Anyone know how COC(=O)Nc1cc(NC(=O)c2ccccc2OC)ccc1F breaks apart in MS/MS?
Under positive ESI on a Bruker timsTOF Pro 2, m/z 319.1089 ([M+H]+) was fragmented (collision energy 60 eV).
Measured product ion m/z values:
77.039	100
79.055	7
92.026	40
105.034	7
120.021	8
135.045	63
